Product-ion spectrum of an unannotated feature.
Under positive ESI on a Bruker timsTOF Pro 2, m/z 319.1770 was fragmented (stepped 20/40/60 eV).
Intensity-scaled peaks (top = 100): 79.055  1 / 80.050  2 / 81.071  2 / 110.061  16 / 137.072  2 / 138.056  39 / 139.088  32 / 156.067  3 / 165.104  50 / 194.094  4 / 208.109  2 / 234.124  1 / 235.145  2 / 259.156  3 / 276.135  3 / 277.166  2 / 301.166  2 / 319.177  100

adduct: [M+H]+
formula: C16H22N4O3
smiles: CCCc1nc(C(=O)N2CCCC(c3nnc(C)o3)C2C)co1
